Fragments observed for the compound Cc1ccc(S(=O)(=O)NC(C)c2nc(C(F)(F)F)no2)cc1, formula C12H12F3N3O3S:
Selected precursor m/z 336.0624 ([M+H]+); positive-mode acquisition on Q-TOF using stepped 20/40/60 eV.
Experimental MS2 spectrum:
91.055 (1.00) <C7H7+>
117.057 (0.09)
117.066 (0.03)
155.016 (0.44) <C7H7O2S+>
198.055 (0.04)
Collision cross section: 166.7
